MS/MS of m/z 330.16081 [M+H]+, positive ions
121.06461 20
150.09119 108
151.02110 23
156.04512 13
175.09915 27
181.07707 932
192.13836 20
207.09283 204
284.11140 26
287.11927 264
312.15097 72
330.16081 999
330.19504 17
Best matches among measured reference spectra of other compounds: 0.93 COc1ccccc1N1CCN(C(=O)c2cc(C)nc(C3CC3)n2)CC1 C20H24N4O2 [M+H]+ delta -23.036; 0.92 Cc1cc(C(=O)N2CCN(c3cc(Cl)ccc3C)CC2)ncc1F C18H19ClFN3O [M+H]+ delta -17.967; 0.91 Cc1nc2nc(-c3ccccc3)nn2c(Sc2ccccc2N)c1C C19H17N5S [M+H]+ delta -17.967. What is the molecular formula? C18H20FN3O2. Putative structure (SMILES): c1ccc(OC)c(N2CCN(C(=O)c3ccc(F)c(C)n3)CC2)c1. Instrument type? Orbitrap ID-X. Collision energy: NCE 20%.
